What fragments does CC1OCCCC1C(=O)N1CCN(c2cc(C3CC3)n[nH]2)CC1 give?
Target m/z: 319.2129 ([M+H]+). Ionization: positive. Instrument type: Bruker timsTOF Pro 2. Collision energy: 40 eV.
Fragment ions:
193.1453:100[C10H17N4+] 150.1030:41[C8H12N3+] 99.0809:12[C6H11O+] 219.1245:12[C11H15N4O+] 191.1295:7[C10H15N4+] 177.1139:3[C9H13N4+] 176.1184:3[C10H14N3+] 81.0706:3[C6H9+]
